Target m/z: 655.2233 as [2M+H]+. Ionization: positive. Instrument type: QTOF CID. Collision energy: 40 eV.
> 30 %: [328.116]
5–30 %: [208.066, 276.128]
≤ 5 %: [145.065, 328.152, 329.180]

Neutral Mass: 327.1082
Formula: C16H16F3NO3
Smiles: O=C(c1ccc2c(c1)CCC2)N1CCC(C(=O)O)(C(F)(F)F)C1
